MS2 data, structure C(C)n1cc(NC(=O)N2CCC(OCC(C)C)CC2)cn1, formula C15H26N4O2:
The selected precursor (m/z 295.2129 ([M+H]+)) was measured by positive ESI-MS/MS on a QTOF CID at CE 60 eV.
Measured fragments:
+++ [30-100%] | 110.0352
++ [5-30%] | 138.0665,82.0405
+ [0-5%] | 121.0400,95.0604
